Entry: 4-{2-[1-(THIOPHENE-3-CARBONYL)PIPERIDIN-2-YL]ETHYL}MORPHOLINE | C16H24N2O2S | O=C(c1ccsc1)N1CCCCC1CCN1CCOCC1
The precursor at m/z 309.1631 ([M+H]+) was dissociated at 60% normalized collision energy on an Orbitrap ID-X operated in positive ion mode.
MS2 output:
TALL (> 30 %): [110.990 [C5H3OS+]]
MEDIUM (5–30 %): [222.095 [C12H16NOS+]	194.063 [C10H12NOS+]]
